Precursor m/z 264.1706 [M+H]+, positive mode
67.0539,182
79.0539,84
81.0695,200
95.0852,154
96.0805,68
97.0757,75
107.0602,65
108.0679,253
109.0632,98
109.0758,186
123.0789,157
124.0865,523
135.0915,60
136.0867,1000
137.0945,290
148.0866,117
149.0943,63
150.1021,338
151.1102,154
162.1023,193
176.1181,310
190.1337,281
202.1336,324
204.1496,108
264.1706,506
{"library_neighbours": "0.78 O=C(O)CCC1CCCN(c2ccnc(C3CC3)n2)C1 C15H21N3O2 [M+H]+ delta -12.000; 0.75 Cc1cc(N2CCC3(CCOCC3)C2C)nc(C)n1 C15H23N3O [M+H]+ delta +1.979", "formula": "C14H21N3O2", "smiles": "CCc1cc(N2CCCC(CCC(=O)O)C2)ncn1", "instrument": "Orbitrap ID-X", "collision_energy": "NCE 60%"}
